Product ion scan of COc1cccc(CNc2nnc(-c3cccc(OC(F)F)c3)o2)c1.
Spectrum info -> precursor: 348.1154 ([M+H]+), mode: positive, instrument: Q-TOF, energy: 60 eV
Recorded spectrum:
30-100%: [91.055, 121.066]
5-30%: [65.039 [C5H5+], 77.039 [C6H5+], 78.047, 106.042]
